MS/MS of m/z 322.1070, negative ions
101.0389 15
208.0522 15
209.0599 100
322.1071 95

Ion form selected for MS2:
[M-H]-
Molecule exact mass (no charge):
323.1158
Molecular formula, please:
C19H17NO4
Structure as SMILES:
O=C(c1c(-c2ccccc2)oc2ccc(O)cc12)N1CCOCC1
MS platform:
Orbitrap ID-X
Which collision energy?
NCE 20/45/60 merged
